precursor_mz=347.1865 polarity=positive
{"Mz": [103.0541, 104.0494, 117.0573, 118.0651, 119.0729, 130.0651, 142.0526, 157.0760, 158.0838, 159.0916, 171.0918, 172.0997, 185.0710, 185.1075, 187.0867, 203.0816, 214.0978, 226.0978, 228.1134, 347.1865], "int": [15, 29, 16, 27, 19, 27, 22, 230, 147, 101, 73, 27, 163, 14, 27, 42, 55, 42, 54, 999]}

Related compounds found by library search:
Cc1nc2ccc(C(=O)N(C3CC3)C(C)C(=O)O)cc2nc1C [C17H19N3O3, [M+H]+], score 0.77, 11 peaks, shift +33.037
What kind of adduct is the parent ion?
[M+H]+
Possible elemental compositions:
C21H22N4O (-0.4 ppm), C15H27ClF4N2 (-1.9 ppm), C11H28F2N6S2 (+2.1 ppm); 23 CHNOPSFCl formulas within 5 ppm
What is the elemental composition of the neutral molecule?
C21H22N4O
What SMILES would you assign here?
Cn1cc(-c2ccncc2)cc1C(=O)N1CCN(c2ccccc2)CC1
Instrument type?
Orbitrap ID-X, MSn scans merged into one pseudo-MS2
Energy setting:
merged NCE 20/40/60/75
